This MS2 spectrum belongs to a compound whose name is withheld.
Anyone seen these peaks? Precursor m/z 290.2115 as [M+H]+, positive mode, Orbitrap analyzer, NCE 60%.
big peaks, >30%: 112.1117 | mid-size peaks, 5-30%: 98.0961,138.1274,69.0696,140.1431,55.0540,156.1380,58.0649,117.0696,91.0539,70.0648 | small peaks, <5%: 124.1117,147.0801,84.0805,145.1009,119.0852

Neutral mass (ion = [M+H]+): 290.2115 - 1.0073 = 289.2042 Da.
4 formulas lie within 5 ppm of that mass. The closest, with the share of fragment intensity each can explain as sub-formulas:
C18H27NO2 +0.2 ppm, 100%
C11H27N7S -2.2 ppm, 86%
C13H28ClN5 +3.1 ppm, 86%
C15H28FNO3 -3.8 ppm, 89%
Record: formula C18H27NO2; mass accuracy +0.2 ppm; RDBE 6; chosen by fragment support.
Taking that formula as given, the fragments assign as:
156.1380 C9H18NO+, loss of C9H10O
140.1431 C9H18N+, loss of C9H10O2
138.1274 C9H16N+, loss of C9H12O2
112.1117 C7H14N+, loss of C11H14O2
98.0961 C6H12N+, loss of C12H16O2
69.0696 C5H9+, loss of C13H19NO2
55.0540 C4H7+, loss of C14H21NO2
Formula C18H27NO2 - structure C1CCN(CC(O)COc2ccc3c(c2)CCC3)CC1C.
